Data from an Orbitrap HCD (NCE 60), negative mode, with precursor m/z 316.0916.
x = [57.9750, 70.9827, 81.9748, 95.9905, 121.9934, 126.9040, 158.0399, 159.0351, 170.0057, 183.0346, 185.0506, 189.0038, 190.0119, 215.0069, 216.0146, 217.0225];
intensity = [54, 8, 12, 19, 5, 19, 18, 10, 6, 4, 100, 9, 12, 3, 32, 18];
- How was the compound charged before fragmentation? [M-H]-
- Formula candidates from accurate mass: C11H25ClNO3PS (+2.4 ppm), C16H16FN3OS (-2.9 ppm), C7H15F3N7O2P (+3.7 ppm); 28 CHNOPSFCl formulas within 5 ppm
- Elemental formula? C16H16FN3OS
- MS2 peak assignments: 217.0225 C11H6FN2S-; 216.0146 C11H5FN2S-; 215.0069 C11H4FN2S-; 121.9934 C5H2N2S-
- Structural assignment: CC(C)(C)NC(=O)c1csc2nc(-c3ccc(F)cc3)cn12
